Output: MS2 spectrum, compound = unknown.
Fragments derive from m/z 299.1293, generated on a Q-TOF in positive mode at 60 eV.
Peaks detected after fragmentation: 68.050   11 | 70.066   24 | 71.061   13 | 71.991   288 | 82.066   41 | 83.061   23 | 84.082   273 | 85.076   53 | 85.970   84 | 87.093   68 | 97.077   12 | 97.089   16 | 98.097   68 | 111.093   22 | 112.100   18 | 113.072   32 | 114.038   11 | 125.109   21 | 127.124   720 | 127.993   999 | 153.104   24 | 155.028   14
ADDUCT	[M+H]+
FORMULA	C11H18N6O2S
SMILES	N1(C(C)(C)C(N)=O)CCN(C(=O)Nc2cnns2)CC1
